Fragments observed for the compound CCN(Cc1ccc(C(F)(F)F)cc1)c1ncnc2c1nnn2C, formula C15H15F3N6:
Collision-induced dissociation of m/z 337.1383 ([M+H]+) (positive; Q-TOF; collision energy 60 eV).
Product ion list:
Mz 109.045 Int 100 (C7H6F+)
Mz 159.042 Int 92 (C8H6F3+)
Mz 135.067 Int 16
Mz 119.030 Int 12 (C8H4F+)
Mz 139.036 Int 9 (C8H5F2+)
Mz 121.053 Int 6
Mz 81.045 Int 6
Mz 149.082 Int 5
Mz 94.041 Int 5
Mz 108.056 Int 4
Mz 83.030 Int 4
Mz 147.036 Int 4
Mz 99.023 Int 4
Mz 120.056 Int 3
Mz 107.050 Int 2
Mz 174.053 Int 2 (C8H7F3N+)
